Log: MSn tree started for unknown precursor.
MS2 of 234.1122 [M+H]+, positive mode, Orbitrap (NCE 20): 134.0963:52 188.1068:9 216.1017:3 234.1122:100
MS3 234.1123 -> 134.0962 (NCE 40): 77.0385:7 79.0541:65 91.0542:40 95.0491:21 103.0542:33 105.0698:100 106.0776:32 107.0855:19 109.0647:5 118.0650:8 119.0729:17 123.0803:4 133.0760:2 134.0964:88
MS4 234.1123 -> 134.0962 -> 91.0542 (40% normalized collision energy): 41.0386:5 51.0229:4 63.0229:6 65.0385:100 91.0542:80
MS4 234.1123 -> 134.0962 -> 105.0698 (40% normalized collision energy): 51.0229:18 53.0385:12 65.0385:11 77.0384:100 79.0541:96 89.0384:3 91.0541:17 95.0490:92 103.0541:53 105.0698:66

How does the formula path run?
C13H16NO3+ -(C4H4O3)-> C9H12N+ -(C2H5N)-> C7H7+
C13H16NO3+ -(C4H4O3)-> C9H12N+ -(CH3N)-> C8H9+
Suggest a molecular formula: C13H15NO3. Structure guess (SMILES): Cc1ccc(N2CC(C(=O)O)CC2=O)cc1C.
